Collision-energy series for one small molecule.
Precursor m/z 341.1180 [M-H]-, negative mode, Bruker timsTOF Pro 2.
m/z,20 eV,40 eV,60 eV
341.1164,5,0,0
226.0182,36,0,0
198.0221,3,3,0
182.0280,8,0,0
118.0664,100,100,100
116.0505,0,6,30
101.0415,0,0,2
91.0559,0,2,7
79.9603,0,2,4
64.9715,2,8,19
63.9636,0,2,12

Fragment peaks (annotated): 226.0182 C9H8NO4S-; 118.0664 C8H8N-; 116.0505 C8H6N-; 64.9715 HO2S-; 63.9636 O2S-. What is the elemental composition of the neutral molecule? C15H22N2O5S. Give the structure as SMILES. COC1CCN(S(=O)(=O)NC(Cc2ccccc2)C(=O)O)CC1.
